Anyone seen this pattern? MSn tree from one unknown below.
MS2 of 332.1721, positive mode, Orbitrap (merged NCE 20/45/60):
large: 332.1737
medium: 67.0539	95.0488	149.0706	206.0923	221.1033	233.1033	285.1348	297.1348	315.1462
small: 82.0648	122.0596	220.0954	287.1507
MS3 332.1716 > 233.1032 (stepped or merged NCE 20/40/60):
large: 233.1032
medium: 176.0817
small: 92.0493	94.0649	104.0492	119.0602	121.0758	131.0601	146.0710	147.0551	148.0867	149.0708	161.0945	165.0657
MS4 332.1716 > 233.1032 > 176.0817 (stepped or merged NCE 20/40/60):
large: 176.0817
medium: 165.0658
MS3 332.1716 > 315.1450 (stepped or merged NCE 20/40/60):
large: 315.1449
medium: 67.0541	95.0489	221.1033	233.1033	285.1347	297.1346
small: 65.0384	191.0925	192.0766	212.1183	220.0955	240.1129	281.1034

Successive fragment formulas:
C16H22N5O3+ -(C5H9NO)-> C11H13N4O2+ -(C2H3NO)-> C9H10N3O+
C16H22N5O3+ -(H3N)-> C16H19N4O3+
{"adduct": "[M+H]+", "formula": "C16H21N5O3", "smiles": "Cc1cnc2c(c1N1CCC(C(N)=O)CC1)c(=O)n(C)c(=O)n2C"}
